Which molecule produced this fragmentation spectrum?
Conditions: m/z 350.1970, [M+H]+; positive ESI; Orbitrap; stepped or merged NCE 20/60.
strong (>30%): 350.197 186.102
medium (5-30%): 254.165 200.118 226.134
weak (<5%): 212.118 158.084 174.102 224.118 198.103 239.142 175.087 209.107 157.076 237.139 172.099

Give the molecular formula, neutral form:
C20H23N5O
Enter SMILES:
Cc1cc(C)c2ccc(N3CCC(COc4cnccn4)CC3)nc2n1
